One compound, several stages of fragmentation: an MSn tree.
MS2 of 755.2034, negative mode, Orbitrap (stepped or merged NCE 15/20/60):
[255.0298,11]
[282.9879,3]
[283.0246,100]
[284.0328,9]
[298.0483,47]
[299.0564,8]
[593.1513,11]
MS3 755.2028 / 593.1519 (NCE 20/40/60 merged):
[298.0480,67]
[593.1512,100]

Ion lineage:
C33H39O20-, minus C6H10O5 gives C27H29O15-
{"adduct": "[M-H]-", "formula": "C33H40O20", "class": "Flavonoids", "np_class": "Shikimates and Phenylpropanoids / Flavonoids / Flavonols", "smiles": "COc1cc(O)c2c(=O)c(OC3OC(CO)C(O)C(O)C3OC3OCC(O)(CO)C3O)c(-c3ccc(OC4OC(CO)C(O)C(O)C4O)cc3)oc2c1", "name": "Complanatoside b"}
